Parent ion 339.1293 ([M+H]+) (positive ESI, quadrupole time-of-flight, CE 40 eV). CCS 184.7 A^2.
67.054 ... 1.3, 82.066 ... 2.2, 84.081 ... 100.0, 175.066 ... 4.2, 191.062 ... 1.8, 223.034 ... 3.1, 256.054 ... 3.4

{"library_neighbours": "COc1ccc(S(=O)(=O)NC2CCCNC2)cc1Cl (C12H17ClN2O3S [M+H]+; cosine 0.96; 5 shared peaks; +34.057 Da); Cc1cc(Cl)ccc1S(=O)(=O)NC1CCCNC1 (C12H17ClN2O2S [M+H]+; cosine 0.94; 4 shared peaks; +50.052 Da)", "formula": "C15H19FN4O2S", "rdbe": "8", "smiles": "Cc1cnn(-c2ccc(S(=O)(=O)NC3CCCNC3)cc2F)c1"}
